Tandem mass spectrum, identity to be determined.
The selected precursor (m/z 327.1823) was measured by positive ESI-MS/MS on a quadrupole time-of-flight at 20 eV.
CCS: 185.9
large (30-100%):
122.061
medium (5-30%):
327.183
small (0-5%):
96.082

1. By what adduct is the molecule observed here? [M+H]+
2. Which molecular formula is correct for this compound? C18H22N4O2
3. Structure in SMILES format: Cc1ccc(C(=O)NCC2CC(=O)N(C)C2c2ccncc2)n1C
